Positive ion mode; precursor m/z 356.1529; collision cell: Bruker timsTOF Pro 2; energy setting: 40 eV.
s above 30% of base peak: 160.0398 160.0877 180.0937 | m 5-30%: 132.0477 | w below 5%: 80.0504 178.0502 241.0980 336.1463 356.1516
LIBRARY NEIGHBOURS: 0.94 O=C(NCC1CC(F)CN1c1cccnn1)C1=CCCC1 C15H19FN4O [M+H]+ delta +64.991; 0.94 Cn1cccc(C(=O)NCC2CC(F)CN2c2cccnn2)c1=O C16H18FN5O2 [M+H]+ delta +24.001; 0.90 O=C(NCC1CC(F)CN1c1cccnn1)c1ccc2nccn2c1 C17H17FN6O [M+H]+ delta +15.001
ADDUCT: [M+H]+
FORMULA: C18H18FN5O2
FRAGMENTS: 180.0937 C9H11FN3+, 160.0398 C9H6NO2+
RDBE: 12
GROUPS: amide, benzene ring, pyrrolidine
SMILES: Cc1nc2c(C(=O)NCC3CC(F)CN3c3cccnn3)cccc2o1
